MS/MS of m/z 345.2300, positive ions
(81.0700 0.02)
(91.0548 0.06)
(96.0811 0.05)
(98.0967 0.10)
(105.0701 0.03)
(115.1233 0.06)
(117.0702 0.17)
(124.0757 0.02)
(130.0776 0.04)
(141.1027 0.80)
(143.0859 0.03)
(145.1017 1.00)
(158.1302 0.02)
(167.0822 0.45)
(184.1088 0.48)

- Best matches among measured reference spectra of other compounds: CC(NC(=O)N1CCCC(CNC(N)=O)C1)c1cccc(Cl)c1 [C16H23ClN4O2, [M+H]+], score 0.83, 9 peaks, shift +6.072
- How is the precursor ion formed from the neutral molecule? [M+H]+
- Which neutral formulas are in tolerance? C13H30F2N4O4 (-2.3 ppm), C19H28N4O2 (+4.4 ppm), C16H32ClF3N2 (+6.1 ppm), C11H27F3N8O (-9.5 ppm); 22 CHNOPSFCl formulas within 10 ppm
- What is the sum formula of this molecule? C19H28N4O2
- Substructures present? urea; benzene ring; piperidine
- Predicted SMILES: C1CCC(NC(=O)N2CCCC(CNC(N)=O)C2)c2ccccc2C1
- Instrument: Bruker timsTOF Pro 2
- Energy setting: 40 eV
